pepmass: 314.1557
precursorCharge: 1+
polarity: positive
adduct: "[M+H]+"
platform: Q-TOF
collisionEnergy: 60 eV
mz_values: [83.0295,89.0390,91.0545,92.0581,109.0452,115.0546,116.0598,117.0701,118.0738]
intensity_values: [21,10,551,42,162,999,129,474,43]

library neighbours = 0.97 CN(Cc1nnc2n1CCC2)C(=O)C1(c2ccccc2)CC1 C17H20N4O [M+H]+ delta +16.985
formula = C19H20FNO2
precursor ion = C19H21FNO2+
groups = amide; alcohol; benzene ring; aryl fluoride
smiles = O=C(NC(CO)Cc1ccc(F)cc1)C1(c2ccccc2)CC1
name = N-[1-(4-fluorophenyl)-3-hydroxypropan-2-yl]-1-phenylcyclopropane-1-carboxamide
